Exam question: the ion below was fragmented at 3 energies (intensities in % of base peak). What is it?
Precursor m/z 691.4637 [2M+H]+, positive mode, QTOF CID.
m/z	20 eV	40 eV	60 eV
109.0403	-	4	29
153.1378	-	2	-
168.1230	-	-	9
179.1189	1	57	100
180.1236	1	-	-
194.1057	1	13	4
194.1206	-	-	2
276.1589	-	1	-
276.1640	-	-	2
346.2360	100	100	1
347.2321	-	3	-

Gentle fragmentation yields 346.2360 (C17H28N7O+) as the main ion, while stronger fragmentation makes 179.1189 (C10H15N2O+) the main ion.
fragments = 346.2360 C17H28N7O+, 179.1189 C10H15N2O+, 109.0403 C5H5N2O+
formula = C17H27N7O
smiles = CCC(CC)n1ncc(C(=O)N2CCC(c3nnc(N)[nH]3)CC2)c1C
